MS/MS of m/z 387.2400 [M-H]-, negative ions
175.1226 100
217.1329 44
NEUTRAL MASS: 388.2474
FORMULA: C21H32N4O3
GROUPS: amide, tertiary amine, aniline nitrogen, benzene ring, piperidine, morpholine
SMILES: CC(=O)Nc1ccc(C(=O)NCCCN2CCOCC2)c(N2CCCCC2)c1
NAME: 4-ACETAMIDO-N-[3-(MORPHOLIN-4-YL)PROPYL]-2-(PIPERIDIN-1-YL)BENZAMIDE
INSTRUMENT: Orbitrap ID-X
COLLISION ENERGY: NCE 60%
